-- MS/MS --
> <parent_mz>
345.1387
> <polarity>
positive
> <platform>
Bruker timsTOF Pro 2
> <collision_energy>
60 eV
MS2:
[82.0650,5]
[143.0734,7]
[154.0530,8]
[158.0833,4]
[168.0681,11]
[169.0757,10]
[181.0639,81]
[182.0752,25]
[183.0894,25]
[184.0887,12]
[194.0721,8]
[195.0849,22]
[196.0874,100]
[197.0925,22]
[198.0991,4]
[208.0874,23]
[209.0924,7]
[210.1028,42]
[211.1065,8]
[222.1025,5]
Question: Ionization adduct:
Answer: [M+H]+
Question: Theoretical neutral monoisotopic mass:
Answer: 344.1307
Question: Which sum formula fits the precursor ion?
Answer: C17H21N4O2S+
Question: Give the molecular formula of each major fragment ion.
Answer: 210.1028 C13H12N3+; 208.0874 C13H10N3+; 196.0874 C12H10N3+; 194.0721 C12H8N3+; 168.0681 C11H8N2+; 154.0530 C10H6N2+; 143.0734 C10H9N+; 82.0650 C5H8N+
Question: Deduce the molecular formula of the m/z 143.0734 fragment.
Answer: C10H9N+
Question: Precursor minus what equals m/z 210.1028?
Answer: C4H9NO2S
Question: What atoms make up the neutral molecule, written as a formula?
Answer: C17H20N4O2S
Question: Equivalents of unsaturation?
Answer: 10
Question: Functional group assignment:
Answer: aniline nitrogen; nitrile; sulfonamide; benzene ring; pyridine
Question: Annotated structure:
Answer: Cc1cccc2c(N3CCCN(S(C)(=O)=O)CC3)c(C#N)cnc12
